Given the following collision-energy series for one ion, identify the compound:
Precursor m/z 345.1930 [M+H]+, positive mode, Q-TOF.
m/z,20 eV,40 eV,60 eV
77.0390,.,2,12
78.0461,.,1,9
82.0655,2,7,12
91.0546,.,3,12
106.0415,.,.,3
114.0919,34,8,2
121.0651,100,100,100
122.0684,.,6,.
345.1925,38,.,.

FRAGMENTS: 121.0651 C8H9O+; 114.0919 C6H12NO+; 91.0546 C7H7+; 82.0655 C5H8N+; 77.0390 C6H5+
FORMULA: C18H24N4O3
SMILES: COc1ccc(Cn2ccc(NC(=O)C3CC(OC)CN3C)n2)cc1
